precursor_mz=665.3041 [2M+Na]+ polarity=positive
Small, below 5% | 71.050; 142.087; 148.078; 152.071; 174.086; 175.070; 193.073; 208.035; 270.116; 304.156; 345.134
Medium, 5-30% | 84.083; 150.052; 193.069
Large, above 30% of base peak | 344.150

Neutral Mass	321.1576
Formula	C17H23NO5
Precursor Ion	C34H46N2NaO10+
Smiles	CCCOc1ccc(OCC(=O)N2CCCC(C(=O)O)C2)cc1
Name	1-[2-(4-propoxyphenoxy)acetyl]piperidine-3-carboxylic acid
Instrument	Bruker timsTOF Pro 2
Collision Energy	60 eV
Ccs	254.8
